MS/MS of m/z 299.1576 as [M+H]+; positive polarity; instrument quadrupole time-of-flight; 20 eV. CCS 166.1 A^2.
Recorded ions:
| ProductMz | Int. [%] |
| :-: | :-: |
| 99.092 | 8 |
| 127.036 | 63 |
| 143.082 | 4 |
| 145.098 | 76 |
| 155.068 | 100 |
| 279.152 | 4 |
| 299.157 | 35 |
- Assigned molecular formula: C15H20F2N2O2
- Which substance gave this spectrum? 2-{4-[1-(2,4-difluorophenyl)propyl]piperazin-1-yl}acetic acid
- Structure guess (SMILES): CCC(c1ccc(F)cc1F)N1CCN(CC(=O)O)CC1
